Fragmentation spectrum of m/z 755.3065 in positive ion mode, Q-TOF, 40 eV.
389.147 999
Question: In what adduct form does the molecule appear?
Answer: [2M+Na]+
Question: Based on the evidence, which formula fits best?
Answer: C21H22N2O4
